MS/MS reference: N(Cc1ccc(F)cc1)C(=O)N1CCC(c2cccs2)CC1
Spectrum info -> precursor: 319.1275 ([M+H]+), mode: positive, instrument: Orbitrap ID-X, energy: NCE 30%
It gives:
strong (>30%): 168.0841 194.0633
medium (5-30%): 84.0807 109.0448 151.0575 166.0321 319.1268
weak (<5%): 149.0419
